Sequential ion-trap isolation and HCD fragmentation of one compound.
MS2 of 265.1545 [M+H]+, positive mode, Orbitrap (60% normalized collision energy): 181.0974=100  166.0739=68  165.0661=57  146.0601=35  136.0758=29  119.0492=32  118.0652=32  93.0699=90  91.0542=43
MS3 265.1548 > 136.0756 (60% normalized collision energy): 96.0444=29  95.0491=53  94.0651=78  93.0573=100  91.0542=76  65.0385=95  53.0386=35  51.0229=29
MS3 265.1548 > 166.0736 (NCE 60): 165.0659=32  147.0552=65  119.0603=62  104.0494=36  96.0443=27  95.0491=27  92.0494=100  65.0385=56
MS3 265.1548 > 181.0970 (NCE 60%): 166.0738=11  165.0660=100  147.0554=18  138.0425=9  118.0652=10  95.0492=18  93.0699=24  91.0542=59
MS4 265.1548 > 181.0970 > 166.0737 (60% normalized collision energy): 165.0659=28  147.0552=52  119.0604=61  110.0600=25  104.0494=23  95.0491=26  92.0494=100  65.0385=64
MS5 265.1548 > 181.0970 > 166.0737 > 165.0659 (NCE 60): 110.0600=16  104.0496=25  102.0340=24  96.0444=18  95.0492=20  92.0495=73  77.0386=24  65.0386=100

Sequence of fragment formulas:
C14H21N2O3+ -(C6H11NO2)-> C8H10NO+
C14H21N2O3+ -(C6H11O)-> C8H10N2O2+
C14H21N2O3+ -(C5H8O)-> C9H13N2O2+ -(CH3)-> C8H10N2O2+ -(H)-> C8H9N2O2+
Formula: C14H20N2O3
Smiles: CC(C)c1cc(C(=O)NC2(C)CCOC2)cc(=O)[nH]1
